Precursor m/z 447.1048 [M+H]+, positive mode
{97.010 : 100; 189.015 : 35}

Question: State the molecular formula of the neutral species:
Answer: C21H22N2O5S2
Question: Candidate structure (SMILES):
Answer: CCOc1ccc(-c2cc(C(=O)N(Cc3cccs3)C3CCS(=O)(=O)C3)no2)cc1
Question: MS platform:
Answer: Orbitrap ID-X
Question: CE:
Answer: NCE 45
